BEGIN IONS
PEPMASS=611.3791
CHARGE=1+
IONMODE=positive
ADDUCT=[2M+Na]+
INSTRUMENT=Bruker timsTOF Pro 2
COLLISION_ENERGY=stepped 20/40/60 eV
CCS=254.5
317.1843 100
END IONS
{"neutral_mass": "294.1943", "formula": "C16H26N2O3", "fragments": "317.1843 C16H26N2NaO3+"}
